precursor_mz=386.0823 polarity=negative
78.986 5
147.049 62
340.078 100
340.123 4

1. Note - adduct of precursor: [M+HCOO]-
2. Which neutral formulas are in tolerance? C16H20ClNO3S (-3.4 ppm), C20H11F4N (+3.9 ppm), C12H16ClN7OS (+4.5 ppm); 85 CHNOPSFCl formulas within 10 ppm
3. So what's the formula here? C16H20ClNO3S
4. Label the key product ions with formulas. 340.078 C16H19ClNO3S-, 147.049 C6H11O2S-, 78.986 CH3O2S-
5. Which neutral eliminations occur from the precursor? CH2O2 (formic acid from the adduct) to 340.078
6. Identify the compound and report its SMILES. O=C(CS(=O)(=O)C1CCCC1)NC1CCc2cc(Cl)ccc21
7. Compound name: N-(5-chloro-2,3-dihydro-1H-inden-1-yl)-2-(cyclopentanesulfonyl)acetamide
8. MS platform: Bruker timsTOF Pro 2
9. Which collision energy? 20 eV
10. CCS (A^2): 196.0
